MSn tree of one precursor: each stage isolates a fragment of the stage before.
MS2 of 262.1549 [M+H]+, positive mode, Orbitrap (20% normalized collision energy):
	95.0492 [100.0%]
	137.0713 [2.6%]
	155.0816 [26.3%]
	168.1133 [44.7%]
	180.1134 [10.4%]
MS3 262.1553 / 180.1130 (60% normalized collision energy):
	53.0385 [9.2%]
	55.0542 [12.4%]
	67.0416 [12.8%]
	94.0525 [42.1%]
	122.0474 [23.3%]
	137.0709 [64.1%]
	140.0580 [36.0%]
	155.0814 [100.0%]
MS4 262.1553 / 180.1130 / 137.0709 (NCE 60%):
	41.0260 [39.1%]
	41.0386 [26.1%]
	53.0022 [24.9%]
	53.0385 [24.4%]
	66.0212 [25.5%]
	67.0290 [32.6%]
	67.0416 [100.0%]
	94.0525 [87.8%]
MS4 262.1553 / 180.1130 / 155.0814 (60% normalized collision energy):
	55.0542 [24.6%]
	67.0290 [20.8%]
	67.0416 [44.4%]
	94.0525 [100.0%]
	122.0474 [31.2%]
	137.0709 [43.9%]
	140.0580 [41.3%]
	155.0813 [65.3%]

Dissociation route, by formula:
C14H20N3O2+, minus C5H6O gives C9H14N3O+, minus C2H5N gives C7H9N2O+
1. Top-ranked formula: C14H19N3O2
2. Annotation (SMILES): n1[nH]c(C(C)C)cc1C(=O)N(C)Cc1ccc(C)o1
